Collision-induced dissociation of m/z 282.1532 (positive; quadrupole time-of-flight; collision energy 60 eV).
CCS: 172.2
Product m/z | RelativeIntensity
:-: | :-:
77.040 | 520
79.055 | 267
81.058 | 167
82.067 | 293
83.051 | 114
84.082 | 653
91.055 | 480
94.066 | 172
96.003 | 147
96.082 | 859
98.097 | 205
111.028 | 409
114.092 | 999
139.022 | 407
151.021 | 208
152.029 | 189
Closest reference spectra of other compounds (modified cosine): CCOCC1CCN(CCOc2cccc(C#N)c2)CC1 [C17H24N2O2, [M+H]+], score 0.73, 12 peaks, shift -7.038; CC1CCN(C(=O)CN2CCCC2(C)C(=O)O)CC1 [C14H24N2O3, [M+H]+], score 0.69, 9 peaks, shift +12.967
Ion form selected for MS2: [M+H]+
What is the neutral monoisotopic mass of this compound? 281.1449
Candidate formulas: C8H23N7S2 (+1.0 ppm), C15H23NO2S (+3.5 ppm), C12H21F2NO4 (+7.3 ppm), C10H21F2N5S (-9.4 ppm); 13 CHNOPSFCl formulas within 10 ppm
Based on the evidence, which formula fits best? C15H23NO2S
Identify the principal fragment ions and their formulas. 114.092 C6H12NO+; 96.082 C6H10N+; 91.055 C7H7+; 84.082 C5H10N+; 77.040 C6H5+
How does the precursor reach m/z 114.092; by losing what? C9H12OS
Structurally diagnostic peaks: 84.082 = tetrahydropyridinium (piperidine type), 77.040 = phenyl
Structure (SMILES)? CSc1ccc(OCCN2CCC(CO)CC2)cc1
